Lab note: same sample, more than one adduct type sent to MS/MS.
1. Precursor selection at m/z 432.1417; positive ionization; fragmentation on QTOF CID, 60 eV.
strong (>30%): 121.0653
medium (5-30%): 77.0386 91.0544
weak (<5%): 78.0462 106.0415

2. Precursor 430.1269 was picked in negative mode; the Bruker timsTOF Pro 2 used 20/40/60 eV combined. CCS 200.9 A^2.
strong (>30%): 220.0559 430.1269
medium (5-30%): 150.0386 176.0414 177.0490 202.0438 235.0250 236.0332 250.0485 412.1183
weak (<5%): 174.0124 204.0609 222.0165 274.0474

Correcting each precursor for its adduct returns 431.1344 from 432.1417 as [M+H]+, 431.1342 from 430.1269 as [M-H]-.
- From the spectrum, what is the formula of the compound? C21H25N3O3S2
- Base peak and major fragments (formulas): from the [M+H]+ precursor, 121.0653 C8H9O+; 91.0544 C7H7+; 78.0462 C6H6+; 77.0386 C6H5+
- Identify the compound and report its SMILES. COc1ccc(COCC(O)CSc2nc(N)c3c4c(sc3n2)CCCC4)cc1
